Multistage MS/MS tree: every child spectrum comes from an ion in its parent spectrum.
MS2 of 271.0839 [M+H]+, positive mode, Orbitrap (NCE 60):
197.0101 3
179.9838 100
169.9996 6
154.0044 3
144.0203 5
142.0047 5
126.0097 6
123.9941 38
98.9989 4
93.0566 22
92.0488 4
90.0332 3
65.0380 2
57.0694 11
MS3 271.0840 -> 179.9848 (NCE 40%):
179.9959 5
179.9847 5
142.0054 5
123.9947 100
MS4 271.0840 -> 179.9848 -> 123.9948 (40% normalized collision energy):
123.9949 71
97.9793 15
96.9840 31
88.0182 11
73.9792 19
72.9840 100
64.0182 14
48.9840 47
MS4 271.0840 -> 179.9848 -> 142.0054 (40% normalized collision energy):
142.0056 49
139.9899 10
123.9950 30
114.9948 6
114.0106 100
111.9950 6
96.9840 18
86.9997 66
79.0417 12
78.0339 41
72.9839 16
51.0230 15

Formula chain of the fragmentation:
C12H16ClN2O3+ -(C4H13NO)-> C8H3ClNO2+ -(C2O2)-> C6H3ClN+
Formula: C12H15ClN2O3
Smiles: CC(C)(C)NC(=O)Nc1ccc(Cl)c(C(=O)O)c1
